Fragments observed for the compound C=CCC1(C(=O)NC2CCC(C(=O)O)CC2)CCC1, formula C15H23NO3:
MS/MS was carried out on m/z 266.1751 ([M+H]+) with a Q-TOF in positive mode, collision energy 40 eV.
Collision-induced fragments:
140.1076 7 C8H14NO+
123.0809 8 C8H11O+
112.0764 14 C6H10NO+
105.0709 3 C8H9+
95.0862 23 C7H11+
95.0509 2 C6H7O+
94.0660 8 C6H8N+
93.0705 2 C7H9+
81.0708 100 C6H9+
79.0551 21 C6H7+
77.0398 6 C6H5+
67.0554 8 C5H7+
